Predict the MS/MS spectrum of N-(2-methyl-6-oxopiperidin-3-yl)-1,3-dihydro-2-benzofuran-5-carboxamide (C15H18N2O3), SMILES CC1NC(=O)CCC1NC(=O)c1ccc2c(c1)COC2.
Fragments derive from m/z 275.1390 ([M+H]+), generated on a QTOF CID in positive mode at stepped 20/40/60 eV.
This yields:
91.055,60 (C7H7+)|111.093,4 (C6H11N2+)|112.076,4 (C6H10NO+)|119.050,47 (C8H7O+)|147.045,100 (C9H7O2+)|164.071,3 (C9H10NO2+)|258.113,17 (C15H16NO3+)|275.140,26 (C15H19N2O3+)
Collision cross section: 171.2
